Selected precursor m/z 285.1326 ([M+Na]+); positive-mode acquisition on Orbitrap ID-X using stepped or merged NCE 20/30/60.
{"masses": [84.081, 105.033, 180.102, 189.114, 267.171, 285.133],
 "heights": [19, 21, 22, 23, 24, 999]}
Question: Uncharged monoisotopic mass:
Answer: 262.1430
Question: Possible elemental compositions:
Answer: C13H18N4O2 (+1.5 ppm), C10H19FN4O3 (-2.8 ppm), C13H26OS2 (+3.3 ppm), C11H23N2O3P (-4.8 ppm), C8H19ClN8 (+4.8 ppm)
Question: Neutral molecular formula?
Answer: C13H18N4O2
Question: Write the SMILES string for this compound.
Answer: C(C)(C)(C)NC(=O)CCn1nc2ccccn2c1=O
